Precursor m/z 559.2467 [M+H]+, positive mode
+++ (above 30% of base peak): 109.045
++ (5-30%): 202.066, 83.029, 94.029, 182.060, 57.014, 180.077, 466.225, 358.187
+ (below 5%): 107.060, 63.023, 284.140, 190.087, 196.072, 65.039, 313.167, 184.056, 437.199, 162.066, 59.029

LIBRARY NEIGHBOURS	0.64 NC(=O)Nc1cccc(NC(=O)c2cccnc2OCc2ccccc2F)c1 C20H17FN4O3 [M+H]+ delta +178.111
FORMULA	C30H31FN6O4
PRECURSOR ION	C30H32FN6O4+
DIAGNOSTIC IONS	109.045 = fluorobenzyl
SMILES	COc1c(C)cc(NC(=O)c2nn(Cc3ccc(F)cc3)c3c2CN(C(=O)c2ccc[nH]2)CC3(C)C(N)=O)cc1C
INSTRUMENT	Orbitrap ID-X, MSn scans merged into one pseudo-MS2
COLLISION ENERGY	NCE 20/30/40/60 merged
